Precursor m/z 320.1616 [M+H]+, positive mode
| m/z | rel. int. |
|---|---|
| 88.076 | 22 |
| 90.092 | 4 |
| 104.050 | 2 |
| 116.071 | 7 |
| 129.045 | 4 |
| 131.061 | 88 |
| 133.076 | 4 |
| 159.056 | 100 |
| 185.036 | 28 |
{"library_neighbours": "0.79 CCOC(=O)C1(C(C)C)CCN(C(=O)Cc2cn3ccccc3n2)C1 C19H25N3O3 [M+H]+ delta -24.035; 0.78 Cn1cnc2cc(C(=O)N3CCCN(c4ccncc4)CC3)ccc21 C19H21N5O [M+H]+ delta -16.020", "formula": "C16H21N3O4", "fragments": "185.036 C10H5N2O2+, 159.056 C9H7N2O+, 133.076 C8H9N2+, 131.061 C8H7N2+, 129.045 C8H5N2+, 116.071 C5H10NO2+, 90.092 C4H12NO+, 88.076 C4H10NO+", "smiles": "O(CC)C(=O)c1[nH]c2ccccc2c1NC(=O)N(CC)CCO", "instrument": "Bruker timsTOF Pro 2", "collision_energy": "40 eV", "ccs": "175.8"}
